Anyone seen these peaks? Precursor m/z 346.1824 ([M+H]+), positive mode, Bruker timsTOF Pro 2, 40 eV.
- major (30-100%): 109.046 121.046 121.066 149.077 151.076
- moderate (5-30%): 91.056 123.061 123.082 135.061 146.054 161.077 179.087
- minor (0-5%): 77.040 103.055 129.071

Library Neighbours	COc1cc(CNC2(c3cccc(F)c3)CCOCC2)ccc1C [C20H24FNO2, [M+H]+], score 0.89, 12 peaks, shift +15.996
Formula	C20H24FNO3
Smiles	COc1ccc(OC)c(CNC2(c3ccc(F)cc3)CCOCC2)c1
